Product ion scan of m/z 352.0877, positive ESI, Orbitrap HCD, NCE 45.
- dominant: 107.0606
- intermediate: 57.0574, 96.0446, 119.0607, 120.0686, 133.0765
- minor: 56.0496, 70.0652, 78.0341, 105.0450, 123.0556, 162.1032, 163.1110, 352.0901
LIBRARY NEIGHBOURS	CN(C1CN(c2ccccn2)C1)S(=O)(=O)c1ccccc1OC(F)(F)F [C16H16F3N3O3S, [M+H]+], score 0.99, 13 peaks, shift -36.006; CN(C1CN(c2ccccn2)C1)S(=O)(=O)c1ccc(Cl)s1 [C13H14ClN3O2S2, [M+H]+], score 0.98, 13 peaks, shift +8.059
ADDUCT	[M+H]+
NEUTRAL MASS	351.0808
CANDIDATE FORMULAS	C14H14FN5O3S (+0.8 ppm), C16H18ClN3O2S (-1.1 ppm), C9H9F4N9O2 (-3.2 ppm), C18H19Cl2NO2 (+3.2 ppm); 51 CHNOPSFCl formulas within 5 ppm
FORMULA	C16H18ClN3O2S
FRAGMENTS	133.0765 C8H9N2+, 120.0686 C7H8N2+, 119.0607 C7H7N2+, 107.0606 C6H7N2+, 57.0574 C3H7N+
SMILES	Cc1c(Cl)cccc1S(=O)(=O)N(C)C1CN(c2ccccn2)C1
NAME	3-chloro-N,2-dimethyl-N-[1-(pyridin-2-yl)azetidin-3-yl]benzene-1-sulfonamide
